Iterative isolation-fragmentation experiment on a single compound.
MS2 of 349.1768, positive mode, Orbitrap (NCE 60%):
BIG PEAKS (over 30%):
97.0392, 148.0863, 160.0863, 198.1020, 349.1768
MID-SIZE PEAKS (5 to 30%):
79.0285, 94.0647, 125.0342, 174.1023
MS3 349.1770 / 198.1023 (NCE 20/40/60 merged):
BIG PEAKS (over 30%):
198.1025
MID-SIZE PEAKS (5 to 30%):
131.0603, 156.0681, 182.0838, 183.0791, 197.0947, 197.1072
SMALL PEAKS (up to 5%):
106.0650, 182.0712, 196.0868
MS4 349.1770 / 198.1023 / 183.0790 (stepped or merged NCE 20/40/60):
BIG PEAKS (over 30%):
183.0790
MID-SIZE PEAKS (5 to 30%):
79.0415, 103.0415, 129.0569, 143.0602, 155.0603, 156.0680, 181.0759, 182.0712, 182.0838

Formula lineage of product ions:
C19H21N6O+, minus C7H9N3O gives C12H12N3+, minus CH3 gives C11H9N3+
1. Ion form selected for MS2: [M+H]+
2. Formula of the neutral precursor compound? C19H20N6O
3. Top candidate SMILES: Cn1c(N2CC3CN(C(=O)c4cnccn4)CC3C2)nc2ccccc21
4. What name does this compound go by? 1-methyl-2-[5-(pyrazine-2-carbonyl)-octahydropyrrolo[3,4-c]pyrrol-2-yl]-1H-1,3-benzodiazole
